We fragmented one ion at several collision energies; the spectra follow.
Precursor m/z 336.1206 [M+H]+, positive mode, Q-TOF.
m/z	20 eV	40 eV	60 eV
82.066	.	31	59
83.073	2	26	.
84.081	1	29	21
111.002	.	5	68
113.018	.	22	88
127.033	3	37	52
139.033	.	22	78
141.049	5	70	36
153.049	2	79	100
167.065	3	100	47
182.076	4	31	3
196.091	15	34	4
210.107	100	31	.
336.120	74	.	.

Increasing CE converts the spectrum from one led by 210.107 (C10H16N3S+) to one led by 153.049 (C7H9N2S+).
Which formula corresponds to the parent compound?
C16H21N3OS2
Any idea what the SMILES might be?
O=S(CCN1CCCN(c2nccs2)CC1)c1ccccc1
